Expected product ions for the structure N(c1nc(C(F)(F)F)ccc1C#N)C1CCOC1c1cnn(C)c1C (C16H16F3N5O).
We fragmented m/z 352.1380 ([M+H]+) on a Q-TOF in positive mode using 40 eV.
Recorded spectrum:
medium, 5–30 %: m/z 256.070 [C11H9F3N3O+]	238.059 [C11H7F3N3+]	228.075 [C10H9F3N3+]	226.059 [C10H7F3N3+]	218.053 [C11H6F2N3+]	208.032 [C9H4F2N3O+]	180.037 [C8H4F2N3+]	147.092	137.072 [C7H9N2O+]	109.077 [C6H9N2+]
tall, > 30 %: m/z 228.038 [C9H5F3N3O+]	200.043 [C8H5F3N3+]
